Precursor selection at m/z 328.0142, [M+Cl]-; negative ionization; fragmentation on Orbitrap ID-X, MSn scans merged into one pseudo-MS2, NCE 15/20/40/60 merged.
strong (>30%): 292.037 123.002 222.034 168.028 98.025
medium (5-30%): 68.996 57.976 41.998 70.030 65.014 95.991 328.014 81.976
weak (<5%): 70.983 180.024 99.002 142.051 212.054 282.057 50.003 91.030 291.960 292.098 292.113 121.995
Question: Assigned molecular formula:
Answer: C10H10F3N3O2S
Question: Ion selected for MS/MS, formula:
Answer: C10H10ClF3N3O2S-
Question: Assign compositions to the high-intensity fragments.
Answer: 292.037 C10H9F3N3O2S-, 222.034 C9H8N3O2S-, 123.002 C5H3N2S-
Question: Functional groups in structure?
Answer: amide, alcohol, imidazole, thiazole, trifluoromethyl
Question: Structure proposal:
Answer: CC(O)(CNC(=O)c1csc2cncn12)C(F)(F)F
